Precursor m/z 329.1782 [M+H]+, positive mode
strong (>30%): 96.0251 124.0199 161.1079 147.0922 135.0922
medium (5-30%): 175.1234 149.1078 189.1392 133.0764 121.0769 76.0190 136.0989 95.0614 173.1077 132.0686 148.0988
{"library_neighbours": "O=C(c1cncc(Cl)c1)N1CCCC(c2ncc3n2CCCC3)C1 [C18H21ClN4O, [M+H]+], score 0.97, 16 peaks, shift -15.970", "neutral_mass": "328.1699", "candidate_formulas": "C10H23ClF2N8 (+2.1 ppm), C8H22F2N10S (-2.6 ppm), C18H21FN4O (+3.0 ppm), C8H19F3N10O (+4.2 ppm), C15H31ClFO2P (-7.6 ppm); 38 CHNOPSFCl formulas within 10 ppm", "formula": "C18H21FN4O", "fragments": "175.1234 C11H15N2+; 147.0922 C9H11N2+; 135.0922 C8H11N2+; 124.0199 C6H3FNO+; 96.0251 C5H3FN+", "smiles": "O=C(c1cncc(F)c1)N1CCCC(c2ncc3n2CCCC3)C1", "instrument": "Bruker timsTOF Pro 2", "collision_energy": "60 eV", "ccs": "178.9"}
